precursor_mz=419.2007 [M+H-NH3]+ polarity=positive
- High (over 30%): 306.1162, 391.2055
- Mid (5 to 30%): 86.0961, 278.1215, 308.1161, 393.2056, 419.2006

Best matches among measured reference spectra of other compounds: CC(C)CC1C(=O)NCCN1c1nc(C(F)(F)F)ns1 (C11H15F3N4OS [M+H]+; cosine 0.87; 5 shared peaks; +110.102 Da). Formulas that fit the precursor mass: C22H33N3O4S (+1.8 ppm), C20H35F2N3OS2 (+2.3 ppm), C20H30FN7OS (-3.9 ppm), C16H34N7O3PS (+4.2 ppm), C16H30FN7O6 (-9.6 ppm); 106 CHNOPSFCl formulas within 10 ppm. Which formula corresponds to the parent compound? C22H33N3O4S. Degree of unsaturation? 8. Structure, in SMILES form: CC(C)(C)C(NC(=O)C1CCN(S(=O)(=O)c2ccc3c(c2)CCCC3)CC1)C(N)=O. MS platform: Bruker timsTOF Pro 2. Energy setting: 20 eV. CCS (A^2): 201.3.
